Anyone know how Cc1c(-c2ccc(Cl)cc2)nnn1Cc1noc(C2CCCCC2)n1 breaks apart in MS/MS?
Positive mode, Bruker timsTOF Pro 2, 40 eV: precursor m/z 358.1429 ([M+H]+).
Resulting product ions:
# Strong
138.0115 / 164.0270 / 165.0235 / 206.0488 [C10H9ClN3+] / 248.0707 [C11H11ClN5+]
# Medium
83.0866 [C6H11+] / 137.0165 / 162.0106 / 194.0485 [C9H9ClN3+]
# Weak
111.0567 [C5H7N2O+] / 125.0158 [C7H6Cl+] / 131.0737
Ion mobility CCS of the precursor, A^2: 190.3
